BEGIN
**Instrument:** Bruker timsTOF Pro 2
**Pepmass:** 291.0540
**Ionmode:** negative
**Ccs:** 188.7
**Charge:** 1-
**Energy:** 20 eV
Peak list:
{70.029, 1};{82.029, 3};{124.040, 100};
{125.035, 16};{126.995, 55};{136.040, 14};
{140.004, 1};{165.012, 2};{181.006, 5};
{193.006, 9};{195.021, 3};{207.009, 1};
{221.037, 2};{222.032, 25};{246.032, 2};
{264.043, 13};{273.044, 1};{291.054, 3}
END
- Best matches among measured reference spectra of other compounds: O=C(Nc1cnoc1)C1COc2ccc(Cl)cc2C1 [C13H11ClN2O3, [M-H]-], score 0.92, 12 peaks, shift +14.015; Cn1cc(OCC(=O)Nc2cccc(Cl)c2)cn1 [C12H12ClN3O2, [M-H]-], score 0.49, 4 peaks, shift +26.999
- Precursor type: [M-H]-
- Formulas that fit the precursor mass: C12H15ClF2N2S (+0.1 ppm), C14H13ClN2O3 (-0.7 ppm), C9H13ClF4N2O2 (+3.8 ppm), C8H13F4N2O3P (+4.4 ppm); 58 CHNOPSFCl formulas within 10 ppm
- Formula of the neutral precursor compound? C14H13ClN2O3
- Precursor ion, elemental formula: C14H12ClN2O3-
- What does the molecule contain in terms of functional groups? amide, benzene ring, aryl chloride
- Annotation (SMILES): Cc1oncc1NC(=O)C1COc2ccc(Cl)cc2C1
